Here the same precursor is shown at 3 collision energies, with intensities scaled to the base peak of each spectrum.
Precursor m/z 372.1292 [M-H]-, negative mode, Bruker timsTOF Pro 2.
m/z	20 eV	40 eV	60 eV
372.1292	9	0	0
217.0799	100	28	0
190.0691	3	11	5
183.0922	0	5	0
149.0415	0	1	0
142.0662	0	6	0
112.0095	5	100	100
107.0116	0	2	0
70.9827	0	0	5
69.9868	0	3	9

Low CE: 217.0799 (C12H13N2S-) most intense. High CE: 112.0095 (C4H4N2S-) most intense.
{"formula": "C18H20FN5OS", "smiles": "Cc1cccc(Cc2sc(NC(=O)Nc3cnn(CCF)c3)nc2C)c1"}
